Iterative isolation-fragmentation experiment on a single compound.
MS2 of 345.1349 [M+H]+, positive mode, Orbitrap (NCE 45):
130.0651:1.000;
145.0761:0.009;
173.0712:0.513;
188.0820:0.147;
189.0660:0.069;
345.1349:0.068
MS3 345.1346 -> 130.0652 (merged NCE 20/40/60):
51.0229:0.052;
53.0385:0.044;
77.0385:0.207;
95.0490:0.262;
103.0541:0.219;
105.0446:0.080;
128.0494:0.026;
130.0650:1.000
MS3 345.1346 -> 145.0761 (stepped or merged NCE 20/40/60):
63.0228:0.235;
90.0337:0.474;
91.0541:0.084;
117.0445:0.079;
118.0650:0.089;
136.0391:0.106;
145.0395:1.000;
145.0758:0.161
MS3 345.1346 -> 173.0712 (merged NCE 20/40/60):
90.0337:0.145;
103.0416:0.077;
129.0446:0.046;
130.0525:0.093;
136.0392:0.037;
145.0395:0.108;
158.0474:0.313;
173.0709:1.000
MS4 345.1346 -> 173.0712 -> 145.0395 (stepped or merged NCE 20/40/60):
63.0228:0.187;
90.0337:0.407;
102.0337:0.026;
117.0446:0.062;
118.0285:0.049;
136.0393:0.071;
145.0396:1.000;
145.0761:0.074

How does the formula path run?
C20H17N4O2+ -(C11H9N3O2)-> C9H8N+
Molecular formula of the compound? C20H16N4O2. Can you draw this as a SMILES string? CCc1nc2cc(-c3noc(Cc4c[nH]c5ccccc45)n3)ccc2o1. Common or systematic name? 2-ETHYL-5-{5-[(1H-INDOL-3-YL)METHYL]-1,2,4-OXADIAZOL-3-YL}-1,3-BENZOXAZOLE.
